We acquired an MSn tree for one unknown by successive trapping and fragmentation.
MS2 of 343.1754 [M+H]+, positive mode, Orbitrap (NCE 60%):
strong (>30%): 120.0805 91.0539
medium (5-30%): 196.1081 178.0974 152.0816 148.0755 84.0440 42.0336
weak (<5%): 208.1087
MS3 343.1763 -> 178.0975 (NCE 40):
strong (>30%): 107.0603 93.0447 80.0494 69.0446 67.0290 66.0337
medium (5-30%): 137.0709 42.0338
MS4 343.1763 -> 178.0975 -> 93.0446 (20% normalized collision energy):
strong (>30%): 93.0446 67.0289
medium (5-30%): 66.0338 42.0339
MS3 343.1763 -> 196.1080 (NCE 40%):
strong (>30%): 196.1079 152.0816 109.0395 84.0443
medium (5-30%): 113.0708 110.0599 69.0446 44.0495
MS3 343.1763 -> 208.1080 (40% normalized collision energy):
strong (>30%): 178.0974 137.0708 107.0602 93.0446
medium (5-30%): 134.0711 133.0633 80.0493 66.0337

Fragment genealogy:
C18H23N4O3+ -(C9H11NO2)-> C9H12N3O+ -(C4H7NO)-> C5H5N2+
C18H23N4O3+ -(C9H9NO)-> C9H14N3O2+
C18H23N4O3+ -(C8H9NO)-> C10H14N3O2+
Candidate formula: C18H22N4O3
What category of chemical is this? Anilides
Which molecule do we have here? N-METHYL-2-[4-METHYL-2-(MORPHOLIN-4-YL)-6-OXO-1,6-DIHYDROPYRIMIDIN-1-YL]-N-PHENYLACETAMIDE
Tentative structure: Cc1cc(=O)n(CC(=O)N(C)c2ccccc2)c(N2CCOCC2)n1
